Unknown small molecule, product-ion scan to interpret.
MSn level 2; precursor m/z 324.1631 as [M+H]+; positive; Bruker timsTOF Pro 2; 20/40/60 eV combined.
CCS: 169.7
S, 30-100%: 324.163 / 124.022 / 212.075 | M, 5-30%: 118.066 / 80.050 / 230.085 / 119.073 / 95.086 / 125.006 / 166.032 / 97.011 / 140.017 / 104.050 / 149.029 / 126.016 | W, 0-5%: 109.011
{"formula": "C17H25NO3S", "smiles": "CCS(=O)(=O)c1ccccc1N1CCOCC2(CCCC2)C1"}
